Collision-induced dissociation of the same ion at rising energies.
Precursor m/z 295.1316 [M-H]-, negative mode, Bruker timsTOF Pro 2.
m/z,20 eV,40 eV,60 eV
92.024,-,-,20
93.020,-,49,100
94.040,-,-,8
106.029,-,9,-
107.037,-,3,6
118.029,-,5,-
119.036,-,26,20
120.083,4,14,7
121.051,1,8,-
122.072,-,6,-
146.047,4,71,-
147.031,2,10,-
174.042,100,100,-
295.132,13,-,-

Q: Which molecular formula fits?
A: C15H16N6O
Q: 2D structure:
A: CCc1ccccc1NC(=O)CNc1nccn2cnnc12
